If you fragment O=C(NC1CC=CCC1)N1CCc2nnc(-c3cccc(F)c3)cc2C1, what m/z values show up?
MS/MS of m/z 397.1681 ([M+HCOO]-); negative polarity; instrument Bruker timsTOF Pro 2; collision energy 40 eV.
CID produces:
228.095,1.00 201.083,0.20 173.079,0.10 160.061,0.04 95.029,0.04 226.079,0.03 351.156,0.03
Collision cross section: 199.4
